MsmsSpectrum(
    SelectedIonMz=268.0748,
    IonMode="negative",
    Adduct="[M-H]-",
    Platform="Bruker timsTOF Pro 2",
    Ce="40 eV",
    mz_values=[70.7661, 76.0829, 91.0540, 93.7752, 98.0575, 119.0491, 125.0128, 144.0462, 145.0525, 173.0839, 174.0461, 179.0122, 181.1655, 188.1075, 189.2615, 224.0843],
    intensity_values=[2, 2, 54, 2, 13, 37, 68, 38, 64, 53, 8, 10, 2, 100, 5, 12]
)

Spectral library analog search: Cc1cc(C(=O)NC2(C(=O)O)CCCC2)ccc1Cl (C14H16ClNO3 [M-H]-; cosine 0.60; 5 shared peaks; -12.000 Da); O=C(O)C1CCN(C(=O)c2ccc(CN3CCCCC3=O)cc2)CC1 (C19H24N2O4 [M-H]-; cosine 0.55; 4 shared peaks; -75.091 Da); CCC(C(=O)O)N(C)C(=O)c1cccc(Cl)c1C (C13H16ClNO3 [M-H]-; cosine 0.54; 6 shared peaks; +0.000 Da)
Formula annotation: C13H16ClNO3
Major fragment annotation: 224.0843 C12H15ClNO-, 188.1075 C12H14NO-, 173.0839 C11H11NO-, 145.0525 C9H7NO-, 144.0462 C9H6NO-, 119.0491 C8H7O-, 91.0540 C7H7-
Substance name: (2R)-2-[(3-chloro-2-methylphenyl)formamido]-3-methylbutanoic acid
Which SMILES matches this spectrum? Cc1c(Cl)cccc1C(=O)NC(C(=O)O)C(C)C
